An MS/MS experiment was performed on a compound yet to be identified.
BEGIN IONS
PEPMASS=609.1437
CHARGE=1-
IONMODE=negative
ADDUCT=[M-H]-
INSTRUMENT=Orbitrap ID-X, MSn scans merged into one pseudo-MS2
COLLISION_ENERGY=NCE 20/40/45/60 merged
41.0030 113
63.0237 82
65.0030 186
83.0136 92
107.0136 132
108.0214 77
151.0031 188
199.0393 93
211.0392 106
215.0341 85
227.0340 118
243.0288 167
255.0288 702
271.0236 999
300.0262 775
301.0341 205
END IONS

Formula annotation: C27H30O16. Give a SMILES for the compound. c1(OC2OC(COC3OC(C)C(O)C(O)C3O)C(O)C(O)C2O)c(-c2ccc(O)c(O)c2)oc2cc(O)cc(O)c2c1=O. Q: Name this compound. RUTIN. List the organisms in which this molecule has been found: Hypericum perforatum, Styphnolobium japonicum, Vitis vinifera, Ginkgo biloba and 666 more.
